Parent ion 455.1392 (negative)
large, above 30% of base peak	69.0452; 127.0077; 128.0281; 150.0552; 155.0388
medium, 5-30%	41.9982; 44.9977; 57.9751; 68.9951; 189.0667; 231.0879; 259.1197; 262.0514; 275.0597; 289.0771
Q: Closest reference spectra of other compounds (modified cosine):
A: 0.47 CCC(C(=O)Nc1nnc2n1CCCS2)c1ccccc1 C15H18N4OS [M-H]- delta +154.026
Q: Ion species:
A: [M+HCOO]-
Q: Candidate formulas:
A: C12H26Cl2F2N6O3 (-0.4 ppm), C21H22N4O3S (-0.6 ppm), C15H27ClN4O5S (+4.7 ppm); 85 CHNOPSFCl formulas within 5 ppm
Q: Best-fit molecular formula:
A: C21H22N4O3S
Q: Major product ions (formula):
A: 275.0597 C12H11N4O2S-, 259.1197 C13H15N4O2-, 231.0879 C11H11N4O2-, 41.9982 CNO-
Q: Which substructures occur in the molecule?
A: amide, ketone, methoxy, thioether, benzene ring
Q: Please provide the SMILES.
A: O=C(NCc1nnc(SCC(=O)c2ccccc2)n1CC)c1ccc(OC)cc1
Q: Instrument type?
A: Orbitrap ID-X
Q: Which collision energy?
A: 60% (normalized)
